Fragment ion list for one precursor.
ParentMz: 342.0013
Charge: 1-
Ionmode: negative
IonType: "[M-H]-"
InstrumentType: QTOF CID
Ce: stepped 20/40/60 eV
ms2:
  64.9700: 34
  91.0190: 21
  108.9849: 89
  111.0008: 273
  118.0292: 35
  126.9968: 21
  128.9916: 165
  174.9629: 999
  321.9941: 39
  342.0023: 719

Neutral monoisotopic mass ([M-H]-): 342.0013 + 1.0073 = 343.0086 Da
Formula: C14H11ClFNO4S, +1.3 ppm, RDBE 9 (one of 109 candidates at 10 ppm).
Top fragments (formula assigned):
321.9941 C14H9ClNO4S-, loss of hydrogen fluoride (FH)
174.9629 C6H4ClO2S-, loss of C8H6FNO2
128.9916 C6H3ClF-, loss of C8H7NO4S
111.0008 C6H4Cl-, loss of C8H6FNO4S
108.9849 C6H2Cl-, loss of C8H8FNO4S
The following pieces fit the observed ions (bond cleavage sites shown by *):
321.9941 *c1cc(Cl)ccc1S(=O)(=O)NCc1ccc2c(c1)OCO2
174.9629 *c1cc(Cl)ccc1S(*)(=O)=O
128.9916 *c1ccc(Cl)cc1F
111.0008 *c1ccc(Cl)cc1*
Pretty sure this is O=S(=O)(NCc1ccc2c(c1)OCO2)c1ccc(Cl)cc1F - formula checks out as C14H11ClFNO4S.
